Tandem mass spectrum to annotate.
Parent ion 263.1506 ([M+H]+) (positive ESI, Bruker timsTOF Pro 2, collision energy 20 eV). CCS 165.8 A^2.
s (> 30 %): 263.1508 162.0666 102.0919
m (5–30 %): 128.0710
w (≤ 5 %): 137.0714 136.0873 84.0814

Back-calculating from [M+H]+, 263.1506 - 1.0073 yields a neutral mass of 262.1433 Da.
Only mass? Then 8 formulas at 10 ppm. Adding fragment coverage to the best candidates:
C13H18N4O2 +1.3 ppm, 100%
C10H19FN4O3 -3.0 ppm, 39%
C8H19ClN8 +4.6 ppm, 89%
C11H23N2O3P -5.0 ppm, 98%
C12H23ClN2O2 -5.7 ppm, 98%
Fragment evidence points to C13H18N4O2; deviation +1.3 ppm, 7 rings plus double bonds.
How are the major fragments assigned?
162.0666 C8H8N3O+, loss of C5H11NO
136.0873 C7H10N3+, loss of C6H9NO2
128.0710 C6H10NO2+, loss of C7H9N3
102.0919 C5H12NO+, loss of C8H7N3O
Putative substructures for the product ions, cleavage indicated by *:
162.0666 *C(=O)Nc1ccc(C2CC2)nn1
136.0873 *Nc1ccc(C2CC2)nn1
128.0710 *C(=O)N1CCC(CO)C1
102.0919 *N1CCC(CO)C1
Everything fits O=C(Nc1ccc(C2CC2)nn1)N1CCC(CO)C1, a C13H18N4O2 molecule.
